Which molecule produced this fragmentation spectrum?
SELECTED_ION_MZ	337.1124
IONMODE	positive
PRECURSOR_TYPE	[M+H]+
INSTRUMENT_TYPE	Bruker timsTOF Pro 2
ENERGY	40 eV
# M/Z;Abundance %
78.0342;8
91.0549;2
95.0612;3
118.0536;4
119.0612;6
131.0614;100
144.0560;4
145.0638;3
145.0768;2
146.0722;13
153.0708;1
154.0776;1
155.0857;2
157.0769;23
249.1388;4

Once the [M+H]+ adduct is accounted for, M = 337.1124 - 1.0073 = 336.1051 Da.
Mass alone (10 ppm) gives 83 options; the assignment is C18H16N4OS, error +1.9 ppm, RDBE 13.
Major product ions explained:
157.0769 C10H9N2+, loss of C8H8N2OS
131.0614 C8H7N2+, loss of C10H10N2OS
119.0612 C7H7N2+, loss of C11H10N2OS
118.0536 C7H6N2+, loss of C11H11N2OS
For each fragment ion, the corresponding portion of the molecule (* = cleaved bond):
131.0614 *Cc1cnc2ccccn12
119.0612 *c1cnc2ccccn12
118.0536 *c1cnc2ccccn12
Confirmed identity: 2-[({imidazo[1,2-a]pyridin-3-yl}methyl)sulfanyl]-5-(2-phenylethyl)-1,3,4-oxadiazole, C18H16N4OS, n1cc(CSc2nnc(CCc3ccccc3)o2)n2ccccc12
